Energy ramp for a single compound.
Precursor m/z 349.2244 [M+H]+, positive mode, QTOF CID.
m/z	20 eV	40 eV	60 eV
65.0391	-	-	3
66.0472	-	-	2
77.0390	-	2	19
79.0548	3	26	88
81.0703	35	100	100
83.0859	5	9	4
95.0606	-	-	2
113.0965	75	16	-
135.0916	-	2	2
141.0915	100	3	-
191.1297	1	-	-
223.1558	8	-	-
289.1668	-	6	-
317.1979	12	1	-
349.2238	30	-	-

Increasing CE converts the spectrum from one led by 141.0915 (C8H13O2+) to one led by 81.0703 (C6H9+).
Fragment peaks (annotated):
317.1979 C17H25N4O2+; 141.0915 C8H13O2+; 113.0965 C7H13O+; 81.0703 C6H9+; 79.0548 C6H7+; 77.0390 C6H5+
Assigned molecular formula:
C18H28N4O3
Inferred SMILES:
C(CC1(C(=O)N2CC(C(=O)NC)C(c3cnn(C)c3)C2)CCC1)OC
